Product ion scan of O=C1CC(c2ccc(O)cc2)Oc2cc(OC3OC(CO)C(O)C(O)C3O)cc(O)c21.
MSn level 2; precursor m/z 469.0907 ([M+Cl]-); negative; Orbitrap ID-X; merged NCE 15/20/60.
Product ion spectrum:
{"productMz": [271.0602, 433.1122, 151.0036, 119.0500, 469.0882, 107.0135, 93.0342, 177.0195, 83.0138], "y": [100, 35, 30, 21, 15, 7, 4, 3, 2], "ion": ["C15H11O5-", "C21H21O10-", "C7H3O4-", "C8H7O-", "", "C6H3O2-", "C6H5O-", "C9H5O4-", "C4H3O2-"]}
